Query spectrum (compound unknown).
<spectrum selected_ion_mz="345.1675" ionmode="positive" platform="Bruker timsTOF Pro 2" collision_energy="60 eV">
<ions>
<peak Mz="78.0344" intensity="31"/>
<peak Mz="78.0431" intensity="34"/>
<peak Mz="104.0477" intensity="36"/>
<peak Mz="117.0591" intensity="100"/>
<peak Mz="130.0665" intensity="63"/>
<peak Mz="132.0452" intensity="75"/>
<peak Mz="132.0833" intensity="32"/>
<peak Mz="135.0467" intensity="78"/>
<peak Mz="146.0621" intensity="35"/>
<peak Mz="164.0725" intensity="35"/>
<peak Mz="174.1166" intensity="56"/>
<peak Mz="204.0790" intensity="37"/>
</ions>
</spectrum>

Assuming [M+H]+, subtracting the adduct gives 345.1675 - 1.0073 = 344.1602 Da for the neutral.
Tolerance 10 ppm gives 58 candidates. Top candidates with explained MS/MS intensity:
C16H20N6O3 +1.6 ppm, 100%
C13H21FN6O4 -1.8 ppm, 94%
C10H21N10O2P +4.6 ppm, 100%
Tied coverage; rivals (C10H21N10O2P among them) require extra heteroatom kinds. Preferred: C16H20N6O3, +1.6 ppm, RDBE 10.
Top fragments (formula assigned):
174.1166 C11H14N2+, loss of C5H7N4O3
164.0725 C9H10NO2+, loss of C7H11N5O
146.0621 C9H8NO+, loss of C7H13N5O2
135.0467 C8H7O2+, loss of C8H14N6O
132.0833 C9H10N+, loss of C7H11N5O3
132.0452 C8H6NO+, loss of C8H15N5O2
130.0665 C9H8N+, loss of C7H13N5O3
117.0591 C8H7N+, loss of C8H14N5O3
78.0344 C5H4N+, loss of C11H17N5O3
Fragment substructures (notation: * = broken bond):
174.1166 *c1ccc(N2CCN(*)C(C)C2)cc1
135.0467 *c1ccc(C(=O)OC)cc1
Output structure COC(=O)c1ccc(N2CCN(C(=O)Cn3cnnn3)C(C)C2)cc1, formula C16H20N6O3.
